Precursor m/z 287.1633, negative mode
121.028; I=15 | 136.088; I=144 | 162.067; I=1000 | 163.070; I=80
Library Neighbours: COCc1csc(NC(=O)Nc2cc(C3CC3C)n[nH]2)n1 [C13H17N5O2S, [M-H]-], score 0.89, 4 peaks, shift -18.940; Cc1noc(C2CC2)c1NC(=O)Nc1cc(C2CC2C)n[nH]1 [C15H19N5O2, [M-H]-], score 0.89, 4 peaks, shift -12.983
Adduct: [M-H]-
Formula: C14H20N6O
Smiles: c1cn(C(C)C)nc1NC(=O)Nc1cc(C2CC2C)n[nH]1
Name: 1-[3-(2-methylcyclopropyl)-1H-pyrazol-5-yl]-3-[1-(propan-2-yl)-1H-pyrazol-3-yl]urea
Instrument: Bruker timsTOF Pro 2
Collision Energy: 20 eV
Ccs: 182.5
